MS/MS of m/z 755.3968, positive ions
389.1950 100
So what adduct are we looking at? [2M+Na]+
Top-ranked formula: C21H26N4O2
Instrument: Bruker timsTOF Pro 2
CE: 40 eV
Collision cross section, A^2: 270.7
